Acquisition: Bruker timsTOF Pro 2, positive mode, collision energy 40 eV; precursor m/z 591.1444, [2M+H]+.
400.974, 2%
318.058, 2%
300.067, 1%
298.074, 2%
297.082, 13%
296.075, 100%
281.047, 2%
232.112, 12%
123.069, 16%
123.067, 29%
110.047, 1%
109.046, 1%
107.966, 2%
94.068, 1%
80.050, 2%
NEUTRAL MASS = 295.0678
FORMULA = C14H14FNO3S
FRAGMENTS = 296.075 C14H15FNO3S+
SMILES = Cn1ccc(CS(=O)(=O)Cc2ccc(F)cc2)cc1=O
